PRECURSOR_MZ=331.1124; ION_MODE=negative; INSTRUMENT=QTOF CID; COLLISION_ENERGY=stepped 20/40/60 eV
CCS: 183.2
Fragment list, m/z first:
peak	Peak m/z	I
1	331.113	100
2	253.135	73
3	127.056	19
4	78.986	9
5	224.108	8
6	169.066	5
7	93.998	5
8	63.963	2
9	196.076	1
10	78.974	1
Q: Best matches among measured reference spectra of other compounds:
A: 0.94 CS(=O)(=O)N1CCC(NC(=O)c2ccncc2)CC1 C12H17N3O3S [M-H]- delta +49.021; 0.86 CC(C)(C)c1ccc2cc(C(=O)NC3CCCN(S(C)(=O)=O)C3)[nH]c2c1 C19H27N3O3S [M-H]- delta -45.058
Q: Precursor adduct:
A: [M-H]-
Q: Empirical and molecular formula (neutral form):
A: C17H20N2O3S
Q: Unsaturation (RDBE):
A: 9
Q: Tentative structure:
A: CS(=O)(=O)N1CCC(NC(=O)c2ccc3ccccc3c2)CC1
